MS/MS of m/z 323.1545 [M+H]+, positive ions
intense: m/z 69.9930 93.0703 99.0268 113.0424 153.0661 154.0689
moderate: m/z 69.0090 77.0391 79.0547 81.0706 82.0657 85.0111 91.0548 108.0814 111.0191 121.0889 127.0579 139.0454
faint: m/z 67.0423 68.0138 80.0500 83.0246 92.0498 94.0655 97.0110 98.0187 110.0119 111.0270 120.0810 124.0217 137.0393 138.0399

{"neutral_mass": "322.1463", "candidate_formulas": "C13H16F2N8 (+1.9 ppm), C12H20F6N2O (-2.4 ppm), C15H22N4O2S (+2.7 ppm), C10H22F4N4OS (+6.8 ppm), C16H23N2O3P (+8.1 ppm); 39 CHNOPSFCl formulas within 10 ppm", "formula": "C15H22N4O2S", "fragments": "154.0689 C8H12NS+, 153.0661 C7H9N2O2+, 139.0454 C7H9NS+, 111.0191 C4H3N2O2+, 94.0655 C6H8N+, 92.0498 C6H6N+, 82.0657 C5H8N+, 69.0090 C2HN2O+", "smiles": "CC(C)c1cc(NC(=O)NCc2nc(C(C)(C)C)cs2)no1", "instrument": "Bruker timsTOF Pro 2", "collision_energy": "60 eV", "ccs": "183.5"}
